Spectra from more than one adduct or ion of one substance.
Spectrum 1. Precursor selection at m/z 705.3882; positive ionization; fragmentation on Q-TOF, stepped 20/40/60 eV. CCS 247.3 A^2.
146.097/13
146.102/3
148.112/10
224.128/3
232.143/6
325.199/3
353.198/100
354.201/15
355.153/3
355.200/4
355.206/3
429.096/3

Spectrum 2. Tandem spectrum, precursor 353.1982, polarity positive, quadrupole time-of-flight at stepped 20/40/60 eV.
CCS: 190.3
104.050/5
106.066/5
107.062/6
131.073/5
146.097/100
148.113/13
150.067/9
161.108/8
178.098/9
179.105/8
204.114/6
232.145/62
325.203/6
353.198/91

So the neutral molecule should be 352.1905 from 705.3882 as [2M+H]+, 352.1909 from 353.1982 as [M+H]+.
Question: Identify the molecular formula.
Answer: C20H24N4O2
Question: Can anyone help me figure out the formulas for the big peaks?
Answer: from the [2M+H]+ precursor, 353.198 C20H25N4O2+; 232.143 C13H18N3O+; 148.112 C10H14N+; 146.097 C10H12N+
Question: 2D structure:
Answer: c1cccc(N2CCCC(N3CCc4c(ncn(CC)c4=O)C3)C2=O)c1
